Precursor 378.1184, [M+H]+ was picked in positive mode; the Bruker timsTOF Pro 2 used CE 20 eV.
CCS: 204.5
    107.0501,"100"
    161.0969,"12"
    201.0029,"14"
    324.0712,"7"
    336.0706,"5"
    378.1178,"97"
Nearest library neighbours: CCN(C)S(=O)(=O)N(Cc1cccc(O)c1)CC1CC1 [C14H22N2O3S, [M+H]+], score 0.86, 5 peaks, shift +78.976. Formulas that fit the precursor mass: C14H30Cl2NO2PS (-0.2 ppm), C12H20N5O7P (+2.9 ppm), C19H20FNO4S (+3.8 ppm); 118 CHNOPSFCl formulas within 10 ppm. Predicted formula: C19H20FNO4S. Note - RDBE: 10. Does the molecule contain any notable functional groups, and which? amide, sulfone, phenol, benzene ring, aryl fluoride. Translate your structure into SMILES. CS(=O)(=O)c1ccc(F)c(C(=O)N(Cc2cccc(O)c2)CC2CC2)c1.
